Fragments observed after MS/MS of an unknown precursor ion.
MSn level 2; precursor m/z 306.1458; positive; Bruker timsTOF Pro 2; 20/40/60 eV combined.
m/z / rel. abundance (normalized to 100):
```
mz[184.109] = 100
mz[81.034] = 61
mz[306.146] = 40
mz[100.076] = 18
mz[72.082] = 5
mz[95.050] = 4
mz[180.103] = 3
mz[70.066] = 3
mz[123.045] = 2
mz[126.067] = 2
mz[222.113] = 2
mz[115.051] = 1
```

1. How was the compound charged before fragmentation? [M+H]+
2. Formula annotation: C15H19N3O4
3. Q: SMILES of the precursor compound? Cc1noc(C2CN(C(=O)CCc3ccco3)CC(C)O2)n1
4. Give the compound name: 3-(furan-2-yl)-1-[(2R,6R)-2-methyl-6-(3-methyl-1,2,4-oxadiazol-5-yl)morpholin-4-yl]propan-1-one
